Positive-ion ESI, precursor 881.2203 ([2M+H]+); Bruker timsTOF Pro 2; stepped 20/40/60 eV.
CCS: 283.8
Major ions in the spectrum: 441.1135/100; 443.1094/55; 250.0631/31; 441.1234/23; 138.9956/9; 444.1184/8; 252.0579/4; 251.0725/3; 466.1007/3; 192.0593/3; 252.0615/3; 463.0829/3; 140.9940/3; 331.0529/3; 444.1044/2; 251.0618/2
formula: C22H21ClN4O2S
precursor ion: C44H43Cl2N8O4S2+
smiles: O=C(c1ccc(Cl)cc1)N1CCCC(C(=O)Nc2nnc(Cc3ccccc3)s2)C1
